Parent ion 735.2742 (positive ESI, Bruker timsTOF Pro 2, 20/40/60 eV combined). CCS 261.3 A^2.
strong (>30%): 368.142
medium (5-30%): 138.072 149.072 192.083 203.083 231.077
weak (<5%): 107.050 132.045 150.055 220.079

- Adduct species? [2M+H]+
- Proposed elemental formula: C20H18FN3O3
- Suggested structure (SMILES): Cc1cc(N2CC(c3nc(COc4ccccc4)no3)CC2=O)ccc1F
